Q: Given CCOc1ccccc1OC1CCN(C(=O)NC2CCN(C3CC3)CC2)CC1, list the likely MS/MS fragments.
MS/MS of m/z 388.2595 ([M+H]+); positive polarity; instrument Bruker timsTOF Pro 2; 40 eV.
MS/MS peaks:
+++, >30%:
124.113, 167.119
++, 5-30%:
84.081, 137.024
+, <5%:
96.081, 110.061, 112.076, 122.097, 133.065, 222.149, 248.129
Collision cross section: 199.3
